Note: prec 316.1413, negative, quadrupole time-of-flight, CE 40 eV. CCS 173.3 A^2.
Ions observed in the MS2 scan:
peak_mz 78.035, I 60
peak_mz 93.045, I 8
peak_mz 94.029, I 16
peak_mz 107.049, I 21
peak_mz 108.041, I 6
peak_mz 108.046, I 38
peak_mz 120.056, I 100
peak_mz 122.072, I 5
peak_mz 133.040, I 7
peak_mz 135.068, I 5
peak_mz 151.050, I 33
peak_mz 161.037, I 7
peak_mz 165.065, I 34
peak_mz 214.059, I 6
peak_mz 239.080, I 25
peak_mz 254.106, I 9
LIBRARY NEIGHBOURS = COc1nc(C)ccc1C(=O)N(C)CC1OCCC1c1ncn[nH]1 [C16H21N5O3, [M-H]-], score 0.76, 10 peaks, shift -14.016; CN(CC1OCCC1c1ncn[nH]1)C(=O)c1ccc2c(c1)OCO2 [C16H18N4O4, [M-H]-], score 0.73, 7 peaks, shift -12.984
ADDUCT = [M-H]-
NEUTRAL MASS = 317.1488
FORMULA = C15H19N5O3
FRAGMENTS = 165.065 C8H9N2O2-, 151.050 C7H7N2O2-, 120.056 C6H6N3-, 108.046 C6H6NO-, 78.035 C5H4N-
SMILES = COc1ncccc1C(=O)N(C)CC1OCCC1c1ncn[nH]1
